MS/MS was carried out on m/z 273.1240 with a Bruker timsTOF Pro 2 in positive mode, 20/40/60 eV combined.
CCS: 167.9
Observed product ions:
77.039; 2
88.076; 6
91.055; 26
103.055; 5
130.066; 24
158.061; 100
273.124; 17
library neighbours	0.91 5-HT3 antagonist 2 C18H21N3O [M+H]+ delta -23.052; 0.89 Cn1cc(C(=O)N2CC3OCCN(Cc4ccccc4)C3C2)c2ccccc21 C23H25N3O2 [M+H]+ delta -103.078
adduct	[M+H]+
candidate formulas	C7H18ClFN6O2 (+1.3 ppm), C15H16N2O3 (+2.3 ppm), C13H18F2N2S (+3.1 ppm), C12H20ClF3O (+4.6 ppm), C10H16F4N2O2 (+7.1 ppm); 27 CHNOPSFCl formulas within 10 ppm
formula	C15H16N2O3
fragments	158.061 C10H8NO+; 130.066 C9H8N+; 91.055 C7H7+
groups	amide, alcohol, benzene ring, pyrrolidine
smiles	Cc1ccc(-c2cc(C(=O)N3CCC(O)C3)on2)cc1
